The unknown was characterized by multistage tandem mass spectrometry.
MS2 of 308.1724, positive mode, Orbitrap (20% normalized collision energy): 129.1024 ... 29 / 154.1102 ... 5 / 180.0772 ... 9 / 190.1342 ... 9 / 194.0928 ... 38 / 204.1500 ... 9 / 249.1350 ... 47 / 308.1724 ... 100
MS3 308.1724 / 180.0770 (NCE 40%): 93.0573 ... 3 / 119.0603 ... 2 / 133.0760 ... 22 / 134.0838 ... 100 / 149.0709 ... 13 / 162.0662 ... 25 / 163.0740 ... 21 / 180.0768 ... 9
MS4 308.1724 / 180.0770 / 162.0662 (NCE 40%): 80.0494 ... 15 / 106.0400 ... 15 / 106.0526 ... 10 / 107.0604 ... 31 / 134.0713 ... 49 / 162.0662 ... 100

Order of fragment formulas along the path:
C14H22N5O3+, minus C6H12N2O gives C8H10N3O2+, minus H2O gives C8H8N3O+
By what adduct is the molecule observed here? [M+H]+. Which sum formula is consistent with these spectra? C14H21N5O3. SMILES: CNC(=O)CN1CCCN(c2nccc(C)c2[N+](=O)[O-])CC1.
